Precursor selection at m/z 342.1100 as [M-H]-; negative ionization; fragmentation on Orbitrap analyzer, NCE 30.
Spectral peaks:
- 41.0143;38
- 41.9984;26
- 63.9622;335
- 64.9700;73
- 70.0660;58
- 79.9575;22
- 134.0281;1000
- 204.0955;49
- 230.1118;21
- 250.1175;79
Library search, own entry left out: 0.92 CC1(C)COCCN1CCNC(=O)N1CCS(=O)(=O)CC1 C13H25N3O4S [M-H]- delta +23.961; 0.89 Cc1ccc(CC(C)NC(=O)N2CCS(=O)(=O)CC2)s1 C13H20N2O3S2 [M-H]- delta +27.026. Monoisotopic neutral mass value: 343.1177. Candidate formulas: C10H23ClN5O4P (-1.0 ppm), C18H21N3S2 (-1.2 ppm), C12H20F3N3O3S (-1.4 ppm), C15H19F2N3O2S (+2.0 ppm), C12H18ClF4N5 (-4.1 ppm); 30 CHNOPSFCl formulas within 5 ppm. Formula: C12H20F3N3O3S. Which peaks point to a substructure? 41.9984 = cyanate. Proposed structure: O=C(NCC1CCN(CC(F)(F)F)C1)N1CCS(=O)(=O)CC1.
